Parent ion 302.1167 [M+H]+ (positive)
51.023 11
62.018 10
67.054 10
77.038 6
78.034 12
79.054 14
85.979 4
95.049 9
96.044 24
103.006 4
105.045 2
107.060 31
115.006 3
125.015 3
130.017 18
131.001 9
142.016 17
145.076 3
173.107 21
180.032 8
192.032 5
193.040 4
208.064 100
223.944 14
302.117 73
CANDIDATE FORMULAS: C15H16ClN5 (0.0 ppm), C10H21F2N3OS2 (0.0 ppm), C15H15F4NO (+1.5 ppm), C9H20FN3O5S (-4.5 ppm); 18 CHNOPSFCl formulas within 5 ppm
FORMULA: C15H16ClN5
FRAGMENTS: 208.064 C10H11ClN3+, 173.107 C11H13N2+, 142.016 C5H5ClN3+, 130.017 C4H5ClN3+, 107.060 C6H7N2+, 79.054 C6H7+, 78.034 C5H4N+, 51.023 C4H3+
GROUPS: pyridine, pyrrolidine, pyrimidine, aryl chloride
SMILES: Clc1cnc(N2CCC3CN(c4ccccn4)CC32)nc1
INSTRUMENT: Orbitrap ID-X, MSn scans merged into one pseudo-MS2
COLLISION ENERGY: stepped or merged NCE 20/40/45/60
